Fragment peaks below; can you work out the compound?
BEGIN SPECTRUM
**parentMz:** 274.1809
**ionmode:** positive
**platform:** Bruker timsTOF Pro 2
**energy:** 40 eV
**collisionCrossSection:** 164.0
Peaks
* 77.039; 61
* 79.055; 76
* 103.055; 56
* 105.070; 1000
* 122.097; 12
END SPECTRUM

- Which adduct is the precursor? [M+H]+
- What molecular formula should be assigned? C17H23NO2
- What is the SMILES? Cc1cccc(CN2C(C(=O)O)CC3CCCCC32)c1
